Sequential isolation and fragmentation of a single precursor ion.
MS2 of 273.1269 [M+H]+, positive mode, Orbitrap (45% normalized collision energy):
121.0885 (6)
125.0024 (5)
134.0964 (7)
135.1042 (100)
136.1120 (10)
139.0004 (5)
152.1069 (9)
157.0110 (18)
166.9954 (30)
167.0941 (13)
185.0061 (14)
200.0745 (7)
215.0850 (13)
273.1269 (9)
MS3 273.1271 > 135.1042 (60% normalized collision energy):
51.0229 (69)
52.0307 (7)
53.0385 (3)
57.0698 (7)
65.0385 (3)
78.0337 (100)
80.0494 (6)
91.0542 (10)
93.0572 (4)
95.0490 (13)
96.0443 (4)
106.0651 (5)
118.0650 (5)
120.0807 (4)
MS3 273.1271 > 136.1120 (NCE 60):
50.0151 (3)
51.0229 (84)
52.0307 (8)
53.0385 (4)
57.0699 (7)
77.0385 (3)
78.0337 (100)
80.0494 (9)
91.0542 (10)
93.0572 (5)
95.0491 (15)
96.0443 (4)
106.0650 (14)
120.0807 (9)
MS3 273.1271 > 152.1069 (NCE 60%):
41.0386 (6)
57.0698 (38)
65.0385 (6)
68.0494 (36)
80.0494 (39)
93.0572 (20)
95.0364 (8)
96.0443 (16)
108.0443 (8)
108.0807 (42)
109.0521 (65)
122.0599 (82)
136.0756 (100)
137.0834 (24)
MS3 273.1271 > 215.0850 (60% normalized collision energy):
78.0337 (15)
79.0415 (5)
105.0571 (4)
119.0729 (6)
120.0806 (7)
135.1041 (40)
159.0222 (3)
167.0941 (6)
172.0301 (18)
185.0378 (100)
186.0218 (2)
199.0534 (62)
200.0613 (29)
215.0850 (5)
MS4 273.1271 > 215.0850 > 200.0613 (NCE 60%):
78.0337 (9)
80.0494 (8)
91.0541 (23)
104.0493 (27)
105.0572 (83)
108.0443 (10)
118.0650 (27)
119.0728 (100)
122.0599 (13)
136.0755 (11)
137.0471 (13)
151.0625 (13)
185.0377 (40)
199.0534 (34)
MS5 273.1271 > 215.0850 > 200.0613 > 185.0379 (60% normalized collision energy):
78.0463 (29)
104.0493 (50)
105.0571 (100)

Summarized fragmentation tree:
C12H21N2O3S+ -(C3H8NO3S)-> C9H13N+
C12H21N2O3S+ -(C3H7NO3S)-> C9H14N+
C12H21N2O3S+ -(C3H6O)-> C9H15N2O2S+ -(CH3)-> C8H12N2O2S+ -(CH3)-> C7H9N2O2S+
formula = C12H20N2O3S
smiles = CC(O)CNS(=O)(=O)c1ccc(C(C)(C)C)nc1
